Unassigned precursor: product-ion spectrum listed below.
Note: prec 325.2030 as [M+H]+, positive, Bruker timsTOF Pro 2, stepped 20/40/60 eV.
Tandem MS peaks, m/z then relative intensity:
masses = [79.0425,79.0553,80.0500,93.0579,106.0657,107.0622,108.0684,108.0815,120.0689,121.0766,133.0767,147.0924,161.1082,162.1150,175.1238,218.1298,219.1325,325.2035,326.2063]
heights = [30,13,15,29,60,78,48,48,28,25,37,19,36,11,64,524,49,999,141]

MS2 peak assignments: 218.1298 C12H16N3O+, 175.1238 C11H15N2+, 161.1082 C10H13N2+, 133.0767 C8H9N2+, 108.0815 C7H10N+, 108.0684 C6H8N2+, 107.0622 C6H7N2+, 106.0657 C7H8N+. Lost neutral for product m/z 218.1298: C7H9N. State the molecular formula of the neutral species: C19H24N4O. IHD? 10. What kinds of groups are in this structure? amide; pyridine; piperidine. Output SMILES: CCc1ccnc(C(=O)NCC2CCN(c3ccncc3)CC2)c1.
